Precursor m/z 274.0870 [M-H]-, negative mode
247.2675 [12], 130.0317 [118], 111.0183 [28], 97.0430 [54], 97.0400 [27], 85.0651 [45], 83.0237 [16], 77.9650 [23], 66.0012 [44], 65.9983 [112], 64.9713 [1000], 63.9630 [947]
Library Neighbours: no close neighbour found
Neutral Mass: 275.0940
Candidate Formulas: C10H17N3O4S (+1.1 ppm), C9H15FN5O2P (-1.7 ppm), C8H19F2N3OS2 (+1.9 ppm), C13H13F4NO (+3.5 ppm), C11H13N7S (-3.8 ppm); 35 CHNOPSFCl formulas within 10 ppm
Formula: C10H17N3O4S
Fragments: 130.0317 C5H8NOS-; 85.0651 C5H9O-; 65.9983 C3NO-; 64.9713 HO2S-; 63.9630 O2S-
Smiles: CCC1(CNS(=O)(=O)c2c(N)noc2C)COC1
Instrument: Bruker timsTOF Pro 2
Collision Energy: 60 eV
Ccs: 160.0
